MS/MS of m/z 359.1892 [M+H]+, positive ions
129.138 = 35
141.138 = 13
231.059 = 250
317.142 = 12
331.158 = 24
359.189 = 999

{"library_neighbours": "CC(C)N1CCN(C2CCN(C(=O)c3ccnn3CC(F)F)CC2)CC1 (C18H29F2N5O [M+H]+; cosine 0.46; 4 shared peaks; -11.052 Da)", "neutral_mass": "358.1827", "formula": "C19H26N4OS", "smiles": "CC(C)N1CCN(C2CCN(C(=O)c3nccc4ccsc34)C2)CC1", "instrument": "Orbitrap ID-X", "collision_energy": "NCE 20"}
